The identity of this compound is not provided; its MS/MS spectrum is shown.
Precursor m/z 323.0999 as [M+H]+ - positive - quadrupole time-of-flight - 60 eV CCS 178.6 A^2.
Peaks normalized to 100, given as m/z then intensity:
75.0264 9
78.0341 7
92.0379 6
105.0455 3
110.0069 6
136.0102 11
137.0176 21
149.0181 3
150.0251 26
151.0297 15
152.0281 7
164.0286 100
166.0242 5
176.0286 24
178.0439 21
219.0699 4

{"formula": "C14H18N4OS2", "smiles": "CSC(C)C(=O)N1CCN(c2nc3cccnc3s2)CC1"}
